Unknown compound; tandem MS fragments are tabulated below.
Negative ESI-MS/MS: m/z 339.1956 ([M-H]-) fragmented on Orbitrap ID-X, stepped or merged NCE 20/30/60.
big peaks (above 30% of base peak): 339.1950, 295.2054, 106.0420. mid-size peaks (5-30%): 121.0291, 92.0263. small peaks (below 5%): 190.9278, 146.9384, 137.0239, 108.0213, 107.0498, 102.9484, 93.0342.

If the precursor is [M-H]-, then M = 339.1956 + 1.0073 = 340.2029 Da.
Neutral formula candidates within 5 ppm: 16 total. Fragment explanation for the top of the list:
C16H29N4O2P +0.2 ppm, 96%
C12H26F2N6O3 -1.7 ppm, 82%
C22H28O3 -2.8 ppm, 97%
C14H30ClFN4O2 -3.7 ppm, 83%
Equal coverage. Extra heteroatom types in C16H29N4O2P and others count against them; C22H28O3 stands (-2.8 ppm, RDBE 9).
Interpreting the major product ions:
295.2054 C21H27O-, loss of carbon dioxide (CO2)
121.0291 C7H5O2-, loss of C15H22O
106.0420 C7H6O-, loss of C15H21O2
92.0263 C6H4O-, loss of C16H23O2
The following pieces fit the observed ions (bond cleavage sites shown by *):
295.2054 *c1c(O)cccc1CCc1ccc(CCCCCCC)cc1
106.0420 *Cc1cccc(O)c1*
92.0263 *c1cccc(O)c1*
This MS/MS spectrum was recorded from CCCCCCCc1ccc(CCc2cccc(O)c2C(=O)O)cc1, which has the formula C22H28O3.
Assign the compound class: Phenylpropanoids and polyketides / Stilbenes
